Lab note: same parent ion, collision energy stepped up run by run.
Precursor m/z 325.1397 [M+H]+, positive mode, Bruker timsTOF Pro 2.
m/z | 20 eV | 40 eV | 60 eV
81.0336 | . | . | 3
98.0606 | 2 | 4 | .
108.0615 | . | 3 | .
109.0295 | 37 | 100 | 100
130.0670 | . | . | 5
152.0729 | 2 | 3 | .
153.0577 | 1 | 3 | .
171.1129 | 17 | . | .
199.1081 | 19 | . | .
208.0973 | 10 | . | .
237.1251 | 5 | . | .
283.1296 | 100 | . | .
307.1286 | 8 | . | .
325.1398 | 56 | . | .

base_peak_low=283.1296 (C13H19N2O5+); base_peak_high=109.0295 (C6H5O2+)
fragments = 283.1296 C13H19N2O5+, 208.0973 C11H14NO3+, 199.1081 C9H15N2O3+, 171.1129 C8H15N2O2+, 109.0295 C6H5O2+
formula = C15H20N2O6
smiles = N(CC(=O)O)(CC1CN(C(=O)c2ccoc2C)CCO1)C(C)=O
name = 2-(N-{[4-(2-methylfuran-3-carbonyl)morpholin-2-yl]methyl}acetamido)acetic acid
